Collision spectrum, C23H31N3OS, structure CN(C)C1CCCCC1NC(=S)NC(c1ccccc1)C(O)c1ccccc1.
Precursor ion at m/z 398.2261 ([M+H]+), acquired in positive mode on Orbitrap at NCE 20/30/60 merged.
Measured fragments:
BIG PEAKS [> 30 %]:
143.1543 [C8H19N2+] 157.0792 [C7H13N2S+] 185.1108 [C9H17N2S+] 398.2272 [C23H32N3OS+] 335.1579 [C21H23N2S+] 353.1687 [C21H25N2OS+] 126.1275 [C8H16N+] 98.0962 [C6H12N+] 185.0710 105.0333 [C7H5O+] 81.0697 [C6H9+] 91.0541 [C7H7+]
MID-SIZE PEAKS [5–30 %]:
240.1139 150.0369 [C8H8NS+] 169.1336 179.0853 [C14H11+]
